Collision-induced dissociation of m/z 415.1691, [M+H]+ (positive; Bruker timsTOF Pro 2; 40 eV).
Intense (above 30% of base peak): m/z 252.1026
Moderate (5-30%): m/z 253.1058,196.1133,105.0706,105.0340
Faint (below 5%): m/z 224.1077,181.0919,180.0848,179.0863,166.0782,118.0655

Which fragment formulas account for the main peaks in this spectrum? 252.1026 C16H14NO2+, 224.1077 C15H14NO+, 196.1133 C14H14N+, 105.0706 C8H9+, 105.0340 C7H5O+
Assign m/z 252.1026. C16H14NO2+
What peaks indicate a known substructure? 105.0340 = benzoyl
Elemental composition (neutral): C22H26N2O4S
Compound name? 4-(3-methanesulfonylpiperidine-1-carbonyl)-N-[(3-methylphenyl)methyl]benzamide
Give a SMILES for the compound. Cc1cccc(CNC(=O)c2ccc(C(=O)N3CCCC(S(C)(=O)=O)C3)cc2)c1
